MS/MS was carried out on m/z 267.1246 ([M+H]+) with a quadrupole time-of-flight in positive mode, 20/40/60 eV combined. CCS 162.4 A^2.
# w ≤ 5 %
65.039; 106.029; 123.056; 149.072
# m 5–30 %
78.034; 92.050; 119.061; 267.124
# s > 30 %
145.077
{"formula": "C15H14N4O", "smiles": "CC(NC(=O)c1ccccn1)c1nc2ccccc2[nH]1", "name": "N-[(1S)-1-(1H-1,3-benzodiazol-2-yl)ethyl]pyridine-2-carboxamide"}
